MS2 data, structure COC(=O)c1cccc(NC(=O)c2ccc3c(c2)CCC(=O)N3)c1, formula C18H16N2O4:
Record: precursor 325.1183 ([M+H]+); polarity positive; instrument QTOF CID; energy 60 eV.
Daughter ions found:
Strong, over 30% at m/z 118.066 [C8H8N+]	174.056 [C10H8NO2+]	146.060 [C9H8NO+]	91.055 [C7H7+]	117.058 [C8H7N+].
Medium, 5 to 30% at m/z 104.050 [C7H6N+]	77.039 [C6H5+]	132.045 [C8H6NO+].
